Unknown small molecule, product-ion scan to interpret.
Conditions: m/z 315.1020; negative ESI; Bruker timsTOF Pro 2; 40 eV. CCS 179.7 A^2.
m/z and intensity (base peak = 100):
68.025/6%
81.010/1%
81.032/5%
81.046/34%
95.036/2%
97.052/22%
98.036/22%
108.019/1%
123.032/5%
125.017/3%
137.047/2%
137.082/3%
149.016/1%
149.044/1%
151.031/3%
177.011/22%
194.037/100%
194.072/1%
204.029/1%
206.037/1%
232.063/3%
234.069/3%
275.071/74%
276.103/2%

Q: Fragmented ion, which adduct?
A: [M-H]-
Q: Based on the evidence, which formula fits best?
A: C16H17ClN4O
Q: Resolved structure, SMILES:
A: O=C(NCc1nncn1C1CC1)C1CC1c1cccc(Cl)c1
